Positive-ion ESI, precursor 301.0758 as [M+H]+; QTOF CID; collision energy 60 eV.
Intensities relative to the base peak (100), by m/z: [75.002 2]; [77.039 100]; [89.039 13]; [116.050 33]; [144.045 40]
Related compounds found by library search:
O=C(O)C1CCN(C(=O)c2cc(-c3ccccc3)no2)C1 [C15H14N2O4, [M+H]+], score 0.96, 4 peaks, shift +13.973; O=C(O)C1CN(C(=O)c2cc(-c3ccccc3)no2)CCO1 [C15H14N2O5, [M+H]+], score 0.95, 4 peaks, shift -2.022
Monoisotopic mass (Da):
300.0681
Neutral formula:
C14H12N4O2S
What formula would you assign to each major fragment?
144.045 C9H6NO+; 116.050 C8H6N+; 77.039 C6H5+
Which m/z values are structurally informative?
77.039 = phenyl
Functional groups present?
amide; benzene ring
Structure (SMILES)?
Cc1nnc(NC(=O)c2c(-c3ccccc3)noc2C)s1
